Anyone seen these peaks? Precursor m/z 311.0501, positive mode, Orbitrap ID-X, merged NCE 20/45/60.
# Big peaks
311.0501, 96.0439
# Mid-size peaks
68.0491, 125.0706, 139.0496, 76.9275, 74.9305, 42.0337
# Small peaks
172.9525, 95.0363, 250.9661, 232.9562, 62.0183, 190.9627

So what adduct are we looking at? [M+H]+
exact_mass_neutral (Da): 310.0429
Ion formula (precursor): C12H16BrN4O+
Major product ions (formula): 125.0706 C6H9N2O+, 96.0439 C5H6NO+, 68.0491 C4H6N+
Looking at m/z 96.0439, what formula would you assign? C5H6NO+
Interpret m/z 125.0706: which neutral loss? C6H7BrN2
Which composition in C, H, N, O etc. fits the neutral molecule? C12H15BrN4O
How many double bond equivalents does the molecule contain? 7
Identify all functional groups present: tertiary amine, pyrazole, aryl bromide
Top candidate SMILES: Cc1cc(CN2CC(Cn3cc(Br)cn3)C2)on1
What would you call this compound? 5-({3-[(4-bromo-1H-pyrazol-1-yl)methyl]azetidin-1-yl}methyl)-3-methyl-1,2-oxazole
